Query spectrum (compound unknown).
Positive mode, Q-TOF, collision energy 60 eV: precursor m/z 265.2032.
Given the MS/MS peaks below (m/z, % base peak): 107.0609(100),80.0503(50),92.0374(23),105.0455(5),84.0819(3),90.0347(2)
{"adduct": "[M+H]+", "formula": "C14H24N4O", "smiles": "c1cc(CN2CCN(CC(C)O)C(C)C2)cnc1N", "name": "1-{4-[(6-aminopyridin-3-yl)methyl]-2-methylpiperazin-1-yl}propan-2-ol"}
